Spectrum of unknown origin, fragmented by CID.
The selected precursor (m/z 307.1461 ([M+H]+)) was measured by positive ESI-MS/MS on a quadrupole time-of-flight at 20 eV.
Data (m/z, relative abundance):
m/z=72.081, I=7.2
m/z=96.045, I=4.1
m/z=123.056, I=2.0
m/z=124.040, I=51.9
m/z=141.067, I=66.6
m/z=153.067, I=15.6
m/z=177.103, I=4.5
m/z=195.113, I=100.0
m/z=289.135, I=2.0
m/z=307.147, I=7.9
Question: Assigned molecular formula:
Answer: C16H19FN2O3
Question: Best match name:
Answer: N-[2-(3-fluorophenoxy)butyl]-2-(5-methyl-1,2-oxazol-3-yl)acetamide
Question: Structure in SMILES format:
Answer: CCC(CNC(=O)Cc1cc(C)on1)Oc1cccc(F)c1
